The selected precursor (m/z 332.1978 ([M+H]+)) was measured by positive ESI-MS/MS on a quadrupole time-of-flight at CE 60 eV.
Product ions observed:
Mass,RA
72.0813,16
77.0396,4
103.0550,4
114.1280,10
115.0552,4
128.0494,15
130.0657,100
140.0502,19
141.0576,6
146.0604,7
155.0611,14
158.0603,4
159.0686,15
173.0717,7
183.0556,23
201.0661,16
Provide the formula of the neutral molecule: C18H25N3O3. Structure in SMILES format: c1cccc2c(CNC(=O)N(CC(C)(C)O)C(C)C)cc(=O)[nH]c12.
